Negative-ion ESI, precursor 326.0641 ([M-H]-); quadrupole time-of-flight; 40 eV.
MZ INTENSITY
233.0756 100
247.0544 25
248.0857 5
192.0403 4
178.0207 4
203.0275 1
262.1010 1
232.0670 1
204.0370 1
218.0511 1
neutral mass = 327.0711
precursor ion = C13H16N3O3S2-
fragments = 233.0756 C12H13N2OS-; 178.0207 C8H6N2OS-
formula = C13H17N3O3S2
rdbe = 7
groups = sulfonamide; thiophene; pyrimidine
smiles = CNS(=O)(=O)Cc1nc2sc3c(c2c(=O)[nH]1)CCCCC3
